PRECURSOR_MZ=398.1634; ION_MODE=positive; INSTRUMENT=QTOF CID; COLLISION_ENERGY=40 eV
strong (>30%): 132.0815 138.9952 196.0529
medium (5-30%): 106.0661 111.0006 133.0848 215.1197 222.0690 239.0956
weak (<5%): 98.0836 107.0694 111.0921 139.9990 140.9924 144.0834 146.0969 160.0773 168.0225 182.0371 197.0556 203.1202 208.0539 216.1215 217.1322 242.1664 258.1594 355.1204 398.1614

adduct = [M+H]+
formula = C22H24ClN3O2
smiles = O=C1Nc2ccccc2CCC1N1CCCN(C(=O)c2ccc(Cl)cc2)CC1
